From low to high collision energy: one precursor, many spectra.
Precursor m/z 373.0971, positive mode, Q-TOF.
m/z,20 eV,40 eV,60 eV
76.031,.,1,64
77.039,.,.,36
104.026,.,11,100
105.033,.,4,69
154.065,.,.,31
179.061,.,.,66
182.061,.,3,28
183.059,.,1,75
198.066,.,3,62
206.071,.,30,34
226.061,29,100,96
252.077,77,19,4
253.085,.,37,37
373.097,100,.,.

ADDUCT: [M+H]+
FORMULA: C17H16N4O4S
SMILES: O=C(Nc1ccc2[nH]c(=O)[nH]c2c1)c1cccc(S(=O)(=O)NC2CC2)c1
